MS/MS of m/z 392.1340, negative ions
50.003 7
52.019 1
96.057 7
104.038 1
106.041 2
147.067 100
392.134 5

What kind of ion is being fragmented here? [M-H]-. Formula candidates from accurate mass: C18H18F3N5O2 (0.0 ppm), C11H25ClFN5O7 (-3.5 ppm), C16H23F3N3O3P (-4.2 ppm); 60 CHNOPSFCl formulas within 5 ppm. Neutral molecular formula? C18H18F3N5O2. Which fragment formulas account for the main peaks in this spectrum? 147.067 C7H7N4-. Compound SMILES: Cc1cc2nccc(NC(=O)NCc3ccc(COCC(F)(F)F)cc3)n2n1. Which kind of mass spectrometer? Orbitrap ID-X. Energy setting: stepped or merged NCE 20/30/60.
